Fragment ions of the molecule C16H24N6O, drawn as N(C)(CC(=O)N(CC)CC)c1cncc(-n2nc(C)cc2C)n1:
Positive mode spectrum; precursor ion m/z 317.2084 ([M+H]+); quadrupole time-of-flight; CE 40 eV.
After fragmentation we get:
strong (>30%): 109.0767 216.1254
medium (5-30%): 121.0767 173.0833 174.0902 175.0981 202.1098 244.1199
CCS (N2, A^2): 169.4
